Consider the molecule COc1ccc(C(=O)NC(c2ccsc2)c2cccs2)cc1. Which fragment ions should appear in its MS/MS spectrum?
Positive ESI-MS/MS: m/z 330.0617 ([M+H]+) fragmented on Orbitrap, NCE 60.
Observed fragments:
44.9791;153 / 91.0539;48 "C7H7+" / 134.0182;53 / 135.0260;332 / 147.0261;36 / 178.9983;999 "C9H7S2+"
